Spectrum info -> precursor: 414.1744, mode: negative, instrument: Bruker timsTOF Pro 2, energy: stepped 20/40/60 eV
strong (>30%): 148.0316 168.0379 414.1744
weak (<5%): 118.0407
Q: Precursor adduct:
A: [M-H]-
Q: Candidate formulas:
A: C15H25N7O7 (+0.3 ppm), C21H23F2N5O2 (-0.7 ppm), C19H31ClN3O3P (+6.1 ppm), C15H26ClN9O3 (-7.3 ppm); 104 CHNOPSFCl formulas within 10 ppm
Q: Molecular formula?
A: C21H23F2N5O2
Q: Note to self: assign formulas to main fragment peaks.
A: 168.0379 C7H4F2N3-, 148.0316 C7H3FN3-, 118.0407 C6H4N3-
Q: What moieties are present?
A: amide, methoxy, tertiary amine, benzene ring, pyridine, pyrrolidine
Q: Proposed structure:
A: N(CC(c1cccc(OC)c1)N1CCCC1)C(=O)c1ccc2nnc(C(F)F)n2c1
